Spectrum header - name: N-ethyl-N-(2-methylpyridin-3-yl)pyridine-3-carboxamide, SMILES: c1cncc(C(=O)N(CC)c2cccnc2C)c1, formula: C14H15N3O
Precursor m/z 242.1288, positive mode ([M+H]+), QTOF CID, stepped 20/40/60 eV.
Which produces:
>30%: 105.0450,133.0763,242.1292 | 5-30%: 78.0344,121.0763 | <5%: 80.0498,93.0563,108.0446,110.0603,214.0982
